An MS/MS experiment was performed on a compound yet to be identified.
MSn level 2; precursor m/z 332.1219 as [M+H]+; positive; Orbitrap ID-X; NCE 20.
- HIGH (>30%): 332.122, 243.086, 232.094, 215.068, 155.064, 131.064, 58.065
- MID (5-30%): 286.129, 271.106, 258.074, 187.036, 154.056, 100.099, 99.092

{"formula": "C12H21N5O2S2", "class": "Azoles / Thiazoles", "name": "Axid Ar", "smiles": "CN(C)Cc1nc(CSCCNC(=C[N+](=O)[O-])NC)cs1"}
